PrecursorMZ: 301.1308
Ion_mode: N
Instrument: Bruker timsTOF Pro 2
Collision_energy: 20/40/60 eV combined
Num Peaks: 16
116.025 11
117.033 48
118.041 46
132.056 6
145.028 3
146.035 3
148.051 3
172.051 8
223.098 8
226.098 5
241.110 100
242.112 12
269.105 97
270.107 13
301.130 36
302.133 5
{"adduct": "[M-H]-", "precursor_ion": "C15H17N4O3-", "formula": "C15H18N4O3", "rdbe": "9", "smiles": "C1CC(C)CC(C(=O)OC)N1C(=O)c1ccnc2[nH]cnc12"}
